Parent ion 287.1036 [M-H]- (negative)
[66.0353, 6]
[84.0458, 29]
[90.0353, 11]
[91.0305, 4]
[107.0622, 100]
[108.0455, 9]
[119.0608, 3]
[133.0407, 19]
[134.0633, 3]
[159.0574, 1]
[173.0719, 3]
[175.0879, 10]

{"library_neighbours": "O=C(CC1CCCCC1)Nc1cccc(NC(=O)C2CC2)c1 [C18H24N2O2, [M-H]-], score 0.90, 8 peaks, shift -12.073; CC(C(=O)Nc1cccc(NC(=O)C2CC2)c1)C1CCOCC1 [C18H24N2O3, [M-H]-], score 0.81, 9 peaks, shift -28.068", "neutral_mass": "288.1110", "formula": "C15H16N2O4", "fragments": "175.0879 C10H11N2O-; 133.0407 C7H5N2O-; 107.0622 C6H7N2-; 90.0353 C6H4N-; 84.0458 C4H6NO-", "smiles": "O=C(Nc1cccc(NC(=O)C2(C(=O)O)CC2)c1)C1CC1", "instrument": "Bruker timsTOF Pro 2", "collision_energy": "60 eV", "ccs": "175.1"}
